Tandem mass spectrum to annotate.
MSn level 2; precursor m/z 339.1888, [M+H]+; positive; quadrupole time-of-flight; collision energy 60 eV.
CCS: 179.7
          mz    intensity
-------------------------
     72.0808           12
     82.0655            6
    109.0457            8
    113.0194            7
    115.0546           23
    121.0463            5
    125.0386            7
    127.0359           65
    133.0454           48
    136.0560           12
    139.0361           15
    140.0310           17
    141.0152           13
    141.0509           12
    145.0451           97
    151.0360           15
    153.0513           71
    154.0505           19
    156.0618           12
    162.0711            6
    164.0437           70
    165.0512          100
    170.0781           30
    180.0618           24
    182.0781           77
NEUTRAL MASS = 338.1806
PRECURSOR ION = C18H25F2N2O2+
FORMULA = C18H24F2N2O2
RDBE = 7
SMILES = CC(C)N1CCC(NC(=O)C2CCOC2)C1c1ccc(F)c(F)c1
